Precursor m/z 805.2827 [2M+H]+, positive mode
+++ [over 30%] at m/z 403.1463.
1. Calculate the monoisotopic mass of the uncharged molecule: 402.1380
2. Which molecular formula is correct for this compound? C24H19FN2O3
3. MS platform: Bruker timsTOF Pro 2
4. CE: 20 eV
5. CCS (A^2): 265.9
